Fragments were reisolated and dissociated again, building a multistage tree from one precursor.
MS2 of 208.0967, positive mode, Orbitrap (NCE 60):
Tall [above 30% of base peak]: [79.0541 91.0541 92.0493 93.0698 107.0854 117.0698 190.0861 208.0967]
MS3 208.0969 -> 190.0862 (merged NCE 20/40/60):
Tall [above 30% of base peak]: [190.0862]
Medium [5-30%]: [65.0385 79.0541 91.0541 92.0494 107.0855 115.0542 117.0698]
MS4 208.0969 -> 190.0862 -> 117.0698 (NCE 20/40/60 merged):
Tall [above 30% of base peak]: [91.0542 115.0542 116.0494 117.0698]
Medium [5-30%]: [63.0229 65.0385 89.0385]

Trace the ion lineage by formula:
C11H14NO3+ -(H2O)-> C11H12NO2+
adduct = [M+H]+
formula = C11H13NO3
smiles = O=C(O)c1cc2c([nH]c1=O)CCCCC2
